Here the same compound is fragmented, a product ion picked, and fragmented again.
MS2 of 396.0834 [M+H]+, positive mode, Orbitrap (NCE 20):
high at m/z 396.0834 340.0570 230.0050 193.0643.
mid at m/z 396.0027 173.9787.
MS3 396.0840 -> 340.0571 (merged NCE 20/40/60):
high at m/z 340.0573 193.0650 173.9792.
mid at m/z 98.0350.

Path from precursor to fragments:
C20H18N3O2S2+ -(C3H4O)-> C17H14N3OS2+
{"formula": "C20H17N3O2S2", "smiles": "CCC(=O)Nc1nnc(SCC(=O)c2ccc3c(c2)Cc2ccccc2-3)s1"}
